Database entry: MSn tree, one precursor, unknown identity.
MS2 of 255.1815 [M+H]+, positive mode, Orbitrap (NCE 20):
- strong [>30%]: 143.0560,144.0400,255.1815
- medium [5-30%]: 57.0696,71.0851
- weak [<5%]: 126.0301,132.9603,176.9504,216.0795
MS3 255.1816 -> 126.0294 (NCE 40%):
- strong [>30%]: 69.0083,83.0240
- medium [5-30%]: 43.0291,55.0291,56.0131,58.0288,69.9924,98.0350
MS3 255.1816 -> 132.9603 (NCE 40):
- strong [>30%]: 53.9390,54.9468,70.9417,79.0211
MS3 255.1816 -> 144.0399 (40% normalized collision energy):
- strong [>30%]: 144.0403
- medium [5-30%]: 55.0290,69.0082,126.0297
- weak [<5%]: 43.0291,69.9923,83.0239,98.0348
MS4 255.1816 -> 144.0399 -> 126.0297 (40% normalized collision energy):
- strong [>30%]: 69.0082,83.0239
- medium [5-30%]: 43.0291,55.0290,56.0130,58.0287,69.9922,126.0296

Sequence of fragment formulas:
C12H23N4O2+ -(C8H19N)-> C4H4N3O2+
Formula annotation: C12H22N4O2. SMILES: CCCCC(CC)CNC(=O)c1nn(C)c(=O)[nH]1.
